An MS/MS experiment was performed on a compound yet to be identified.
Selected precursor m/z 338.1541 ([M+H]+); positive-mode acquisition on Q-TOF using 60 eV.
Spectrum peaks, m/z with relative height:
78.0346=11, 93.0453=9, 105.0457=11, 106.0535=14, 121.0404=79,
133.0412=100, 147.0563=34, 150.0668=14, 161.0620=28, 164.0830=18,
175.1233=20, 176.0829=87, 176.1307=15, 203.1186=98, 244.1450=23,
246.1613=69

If [M+H]+ is correct, the neutral compound is 338.1541 - 1.0073 = 337.1468 Da.
We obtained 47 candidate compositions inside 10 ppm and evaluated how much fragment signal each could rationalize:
C14H17F2N7O +1.7 ppm, 100%
C11H18F3N7O2 -1.7 ppm, 100%
C16H23N3O3S +2.4 ppm, 100%
C14H20FN7S -5.0 ppm, 100%
C18H24ClNO3 +7.0 ppm, 100%
C16H23N3O3S or C14H17F2N7O? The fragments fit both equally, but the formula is C16H23N3O3S (+2.4 ppm, RDBE 7).
Taking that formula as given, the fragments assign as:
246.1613 C14H20N3O+, loss of C2H4O2S
203.1186 C12H15N2O+, loss of C4H9NO2S
176.0829 C9H10N3O+, loss of C7H14O2S
133.0412 C7H5N2O+, loss of C9H19NO2S
121.0404 C6H5N2O+, loss of C10H19NO2S
Proposed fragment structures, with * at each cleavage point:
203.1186 *C(=O)c1ccc(N2CCCCCC2)nc1
121.0404 *NC(=O)c1ccc(*)nc1
We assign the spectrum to 6-(azepan-1-yl)-N-(1,1-dioxo-1lambda6-thiolan-3-yl)pyridine-3-carboxamide, formula C16H23N3O3S, SMILES O=C(NC1CCS(=O)(=O)C1)c1ccc(N2CCCCCC2)nc1.
